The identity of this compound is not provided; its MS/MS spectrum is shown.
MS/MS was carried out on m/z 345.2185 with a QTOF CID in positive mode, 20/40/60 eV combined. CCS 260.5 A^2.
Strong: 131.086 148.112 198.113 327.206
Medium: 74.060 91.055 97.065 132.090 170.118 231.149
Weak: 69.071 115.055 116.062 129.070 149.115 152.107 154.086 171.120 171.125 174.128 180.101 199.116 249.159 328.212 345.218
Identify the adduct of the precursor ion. [M+H]+. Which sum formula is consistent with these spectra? C20H28N2O3. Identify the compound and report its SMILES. O=C(NC(C(=O)NCC1CCc2ccccc21)C(C)O)C1CCCC1.
